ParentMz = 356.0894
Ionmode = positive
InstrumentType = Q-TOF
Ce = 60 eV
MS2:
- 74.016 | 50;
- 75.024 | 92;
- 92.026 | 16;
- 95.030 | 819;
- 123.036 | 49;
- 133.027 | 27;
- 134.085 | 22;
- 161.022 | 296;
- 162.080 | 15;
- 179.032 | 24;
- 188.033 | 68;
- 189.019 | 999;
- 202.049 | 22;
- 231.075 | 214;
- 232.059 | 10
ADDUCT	[M+H]+
NEUTRAL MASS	355.0814
PRECURSOR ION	C12H17F3N3O4S+
FRAGMENTS	231.075 C10H10F3N2O+, 188.033 C8H5F3NO+, 161.022 C7H4F3O+
FORMULA	C12H16F3N3O4S
RDBE	5
GROUPS	amide; sulfonamide; benzene ring; trifluoromethyl
SMILES	CN(C)S(=O)(=O)NCCNC(=O)c1ccc(OC(F)(F)F)cc1
